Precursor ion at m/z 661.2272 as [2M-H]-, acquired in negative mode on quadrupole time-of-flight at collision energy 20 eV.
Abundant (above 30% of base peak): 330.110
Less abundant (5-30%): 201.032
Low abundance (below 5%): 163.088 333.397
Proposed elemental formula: C16H17N3O5. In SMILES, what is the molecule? c1cccc2c(=O)n(CC(=O)N3CCC(C)(C(=O)O)C3)c(=O)[nH]c12.
